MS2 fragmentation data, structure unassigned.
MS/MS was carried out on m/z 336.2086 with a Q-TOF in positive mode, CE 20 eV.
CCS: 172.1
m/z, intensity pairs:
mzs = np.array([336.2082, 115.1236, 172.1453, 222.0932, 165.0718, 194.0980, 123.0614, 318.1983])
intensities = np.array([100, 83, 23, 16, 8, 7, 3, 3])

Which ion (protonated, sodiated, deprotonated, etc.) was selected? [M+H]+
Which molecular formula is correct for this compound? C18H26FN3O2
Write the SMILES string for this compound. CCN1CCN(C(=O)CNC(=O)CC(C)c2ccccc2F)CC1
